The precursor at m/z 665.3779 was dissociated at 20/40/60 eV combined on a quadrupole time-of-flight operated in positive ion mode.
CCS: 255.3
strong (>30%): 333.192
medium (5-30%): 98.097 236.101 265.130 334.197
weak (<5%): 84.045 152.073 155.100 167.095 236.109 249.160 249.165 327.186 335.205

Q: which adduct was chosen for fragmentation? [2M+H]+
What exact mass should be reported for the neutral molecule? 332.1848
Neutral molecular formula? C17H24N4O3
Molecular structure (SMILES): C1CCCC1N1CC(C(=O)NC2(c3noc(C)n3)CCC2)CC1=O
